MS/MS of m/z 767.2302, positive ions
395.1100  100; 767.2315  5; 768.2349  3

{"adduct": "[2M+Na]+", "formula": "C19H15F3N4O", "instrument": "Bruker timsTOF Pro 2", "collision_energy": "stepped 20/40/60 eV", "ccs": "275.3"}
